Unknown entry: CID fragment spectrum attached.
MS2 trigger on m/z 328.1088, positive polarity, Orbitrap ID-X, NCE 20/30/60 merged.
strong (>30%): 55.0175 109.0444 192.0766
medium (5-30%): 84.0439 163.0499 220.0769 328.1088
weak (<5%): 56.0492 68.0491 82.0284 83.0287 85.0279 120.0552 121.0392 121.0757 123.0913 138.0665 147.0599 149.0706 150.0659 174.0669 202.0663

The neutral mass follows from [M+H]+ as 328.1088 - 1.0073 = 327.1015 Da.
Got 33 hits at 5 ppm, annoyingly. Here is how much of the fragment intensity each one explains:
C17H14FN3O3 -1.2 ppm, 100%
C12H15ClFN7O +1.4 ppm, 99%
C11H15FN7O2P +1.9 ppm, 100%
C10H11F2N9O2 +3.5 ppm, 98%
C14H15F2N3O4 -4.7 ppm, 100%
Both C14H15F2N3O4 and C17H14FN3O3 rationalize the MS/MS pattern to the same extent, and the correct formula is C17H14FN3O3 (-1.2 ppm, RDBE 12).
The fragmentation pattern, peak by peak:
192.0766 C9H10N3O2+, loss of C8H5FO
163.0499 C8H7N2O2+, loss of C9H8FNO
120.0552 C6H6N3+, loss of C11H9FO3
109.0444 C7H6F+, loss of C10H9N3O3; fluorobenzyl
84.0439 C4H6NO+, loss of C13H9FN2O2
56.0492 C3H6N+, loss of C14H9FN2O3
55.0175 C3H3O+, loss of C14H12FN3O2
Q: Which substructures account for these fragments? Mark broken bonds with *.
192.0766 *N1CC(c2nc(-c3ccco3)no2)C1
109.0444 *Cc1ccc(F)cc1
84.0439 *C(=O)N1CC(*)C1
56.0492 *C1CN(*)C1
In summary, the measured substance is O=C(Cc1ccc(F)cc1)N1CC(c2nc(-c3ccco3)no2)C1, of composition C17H14FN3O3.
